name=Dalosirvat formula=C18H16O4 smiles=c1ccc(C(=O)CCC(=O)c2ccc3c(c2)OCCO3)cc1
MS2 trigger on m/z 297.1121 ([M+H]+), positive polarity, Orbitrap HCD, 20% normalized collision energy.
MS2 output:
Product m/z  norm. int.         Ion
===================================
   105.0335           3      C7H5O+
   133.0649           7      C9H9O+
   161.0599         100    C10H9O2+
   297.1139           2   C18H17O4+
